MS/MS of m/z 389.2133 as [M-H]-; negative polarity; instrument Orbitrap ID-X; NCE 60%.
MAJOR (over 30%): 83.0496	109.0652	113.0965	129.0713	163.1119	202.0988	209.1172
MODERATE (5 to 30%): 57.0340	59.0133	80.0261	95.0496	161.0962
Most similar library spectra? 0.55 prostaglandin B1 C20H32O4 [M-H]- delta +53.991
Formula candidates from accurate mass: C15H33ClF2N4O3 (-0.9 ppm), C20H32F2O5 (-3.1 ppm), C13H33Cl2FN8 (+4.2 ppm); 29 CHNOPSFCl formulas within 5 ppm
Molecular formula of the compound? C20H32F2O5
Q: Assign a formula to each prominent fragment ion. 209.1172 C12H17O3-; 202.0988 C13H14O2-; 163.1119 C11H15O-; 161.0962 C11H13O-; 113.0965 C7H13O-; 109.0652 C7H9O-; 83.0496 C5H7O-; 57.0340 C3H5O-
How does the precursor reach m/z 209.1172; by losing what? C8H14F2O2
Substructure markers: 59.0133 = acetate or sugar cross-ring ion
What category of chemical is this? Fatty Acyls / Eicosanoids
Which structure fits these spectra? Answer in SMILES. CCCCC(F)(F)C(=O)CCC1C(O)CC(=O)C1CCCCCCC(=O)O
Which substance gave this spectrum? Prostan-1-oic acid, 16,16-difluoro-11-hydroxy-9,15-dioxo-, (11alpha)-
